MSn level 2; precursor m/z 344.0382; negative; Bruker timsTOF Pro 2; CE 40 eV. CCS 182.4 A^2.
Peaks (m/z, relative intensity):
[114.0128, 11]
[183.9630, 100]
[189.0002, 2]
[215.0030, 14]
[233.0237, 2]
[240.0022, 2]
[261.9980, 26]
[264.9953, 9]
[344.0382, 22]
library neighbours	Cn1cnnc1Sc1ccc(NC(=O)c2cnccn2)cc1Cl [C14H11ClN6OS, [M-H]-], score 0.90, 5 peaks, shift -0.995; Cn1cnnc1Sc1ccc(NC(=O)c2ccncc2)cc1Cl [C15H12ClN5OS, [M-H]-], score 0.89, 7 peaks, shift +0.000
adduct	[M-H]-
candidate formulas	C15H18Cl2NO2P (+0.7 ppm), C15H12ClN5OS (+1.1 ppm), C7H16ClF4N5S2 (-4.9 ppm), C20H8FNO4 (+5.0 ppm), C15H6F3N5O2 (-5.5 ppm); 107 CHNOPSFCl formulas within 10 ppm
formula	C15H12ClN5OS
fragments	215.0030 C9H3N4OS-; 183.9630 C7H3ClNOS-; 114.0128 C3H4N3S-
smiles	c1ccnc(C(=O)Nc2ccc(Sc3nncn3C)c(Cl)c2)c1
